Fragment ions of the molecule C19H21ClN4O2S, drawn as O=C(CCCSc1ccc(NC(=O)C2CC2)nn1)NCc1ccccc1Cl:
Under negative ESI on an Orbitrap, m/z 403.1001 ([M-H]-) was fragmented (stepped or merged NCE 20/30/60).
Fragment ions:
strong (>30%): 194.038
medium (5-30%): 96.998 116.017 126.012 167.028 403.099
weak (<5%): 162.066
